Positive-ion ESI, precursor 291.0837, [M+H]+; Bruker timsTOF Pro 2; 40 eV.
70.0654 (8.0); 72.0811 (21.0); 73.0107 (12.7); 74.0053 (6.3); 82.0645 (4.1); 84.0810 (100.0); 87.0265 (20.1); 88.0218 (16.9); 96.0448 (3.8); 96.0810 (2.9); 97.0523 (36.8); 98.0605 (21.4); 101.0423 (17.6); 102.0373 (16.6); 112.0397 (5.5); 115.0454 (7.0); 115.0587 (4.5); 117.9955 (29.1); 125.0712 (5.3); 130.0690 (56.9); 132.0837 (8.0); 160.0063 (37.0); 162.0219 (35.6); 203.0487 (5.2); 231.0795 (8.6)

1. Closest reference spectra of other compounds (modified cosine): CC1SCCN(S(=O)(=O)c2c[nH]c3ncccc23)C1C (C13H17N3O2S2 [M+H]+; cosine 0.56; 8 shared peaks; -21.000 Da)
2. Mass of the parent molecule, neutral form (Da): 290.0759
3. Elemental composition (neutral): C11H18N2O3S2
4. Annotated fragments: 162.0219 C5H8NO3S+; 160.0063 C5H6NO3S+; 130.0690 C6H12NS+; 97.0523 C5H7NO+; 84.0810 C5H10N+
5. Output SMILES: Cc1noc(C)c1S(=O)(=O)N1CCSC(C)(C)C1
